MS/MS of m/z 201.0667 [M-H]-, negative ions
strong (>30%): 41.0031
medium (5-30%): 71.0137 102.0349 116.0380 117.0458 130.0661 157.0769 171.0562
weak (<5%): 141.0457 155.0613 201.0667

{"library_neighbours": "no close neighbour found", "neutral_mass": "202.0742", "formula": "C11H10N2O2", "smiles": "N#Cc1ccccc1N1CC(C(=O)O)C1", "instrument": "Orbitrap ID-X", "collision_energy": "NCE 30"}
